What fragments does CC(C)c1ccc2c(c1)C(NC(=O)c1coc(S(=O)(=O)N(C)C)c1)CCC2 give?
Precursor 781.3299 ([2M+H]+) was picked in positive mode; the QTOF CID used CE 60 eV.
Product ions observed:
strong (>30%): 173.134 [C13H17+]
medium (5-30%): 281.119 131.086 [C10H11+]
CCS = 267.6
